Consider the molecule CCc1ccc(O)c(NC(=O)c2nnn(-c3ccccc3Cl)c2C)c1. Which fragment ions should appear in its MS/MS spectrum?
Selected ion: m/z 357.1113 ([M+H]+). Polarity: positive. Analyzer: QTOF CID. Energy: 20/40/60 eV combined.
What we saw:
Dominant, over 30% at m/z 192.021, 152.026, 136.076 [C8H10NO+].
Intermediate, 5 to 30% at m/z 329.106, 194.036, 174.092, 166.042, 164.026, 131.073 [C9H9N+], 111.000 [C6H4Cl+], 108.081 [C7H10N+], 93.059 [C6H7N+].
CCS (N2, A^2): 187.5
